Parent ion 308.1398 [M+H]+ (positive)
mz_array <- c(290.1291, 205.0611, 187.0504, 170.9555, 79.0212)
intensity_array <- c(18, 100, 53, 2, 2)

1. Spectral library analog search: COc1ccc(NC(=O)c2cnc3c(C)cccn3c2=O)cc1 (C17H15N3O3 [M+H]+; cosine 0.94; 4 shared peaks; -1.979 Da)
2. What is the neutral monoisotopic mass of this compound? 307.1321
3. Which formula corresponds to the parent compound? C18H17N3O2
4. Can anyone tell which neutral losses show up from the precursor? H2O (water) to 290.1291
5. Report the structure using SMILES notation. c12nc(C)ccc1c(=O)c(C(=O)Nc1ccc(C)c(C)c1)c[nH]2
6. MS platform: Orbitrap ID-X
7. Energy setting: NCE 30
